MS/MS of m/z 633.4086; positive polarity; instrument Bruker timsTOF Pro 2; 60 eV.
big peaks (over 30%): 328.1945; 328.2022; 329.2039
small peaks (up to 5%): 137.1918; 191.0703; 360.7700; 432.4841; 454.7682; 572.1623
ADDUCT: [2M+Na]+
NEUTRAL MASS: 305.2103
FORMULA: C17H27N3O2
PRECURSOR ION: C34H54N6NaO4+
